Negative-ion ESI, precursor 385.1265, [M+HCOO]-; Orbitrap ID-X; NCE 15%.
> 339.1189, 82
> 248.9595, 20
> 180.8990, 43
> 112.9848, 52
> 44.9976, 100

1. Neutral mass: 340.1279
2. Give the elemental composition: C16H24N2O2S2
3. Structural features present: amide; tertiary amine; thioether; thiophene
4. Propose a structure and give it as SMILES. Cc1csc(C(=O)NCC2(N3CCSCC3)CCOCC2)c1
